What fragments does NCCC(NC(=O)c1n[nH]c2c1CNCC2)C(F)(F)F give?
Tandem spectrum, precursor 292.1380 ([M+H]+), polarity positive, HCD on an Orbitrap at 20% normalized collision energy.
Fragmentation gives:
m/z 292.1386, int 234
m/z 275.1118, int 999
m/z 274.1279, int 66
m/z 168.0769, int 63
